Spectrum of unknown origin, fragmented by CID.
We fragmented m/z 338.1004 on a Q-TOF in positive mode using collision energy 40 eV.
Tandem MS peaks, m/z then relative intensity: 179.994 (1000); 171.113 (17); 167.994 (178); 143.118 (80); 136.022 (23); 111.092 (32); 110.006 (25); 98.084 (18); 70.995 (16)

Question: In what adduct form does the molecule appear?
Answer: [M+H]+
Question: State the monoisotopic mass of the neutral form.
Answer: 337.0919
Question: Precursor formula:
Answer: C15H20N3O2S2+
Question: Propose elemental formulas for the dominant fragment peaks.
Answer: 179.994 C8H6NS2+, 167.994 C7H6NS2+, 143.118 C7H15N2O+
Question: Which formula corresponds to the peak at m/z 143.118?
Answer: C7H15N2O+
Question: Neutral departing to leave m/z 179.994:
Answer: C7H14N2O2
Question: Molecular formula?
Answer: C15H19N3O2S2
Question: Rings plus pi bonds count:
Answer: 8
Question: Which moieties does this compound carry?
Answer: lactam; methoxy; tertiary amine; piperazine; thiophene; thiazole
Question: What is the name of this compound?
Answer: 1-(2-methoxyethyl)-4-{[2-(thiophen-2-yl)-1,3-thiazol-5-yl]methyl}piperazin-2-one
Question: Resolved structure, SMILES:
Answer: s1c(CN2CCN(CCOC)C(=O)C2)cnc1-c1cccs1
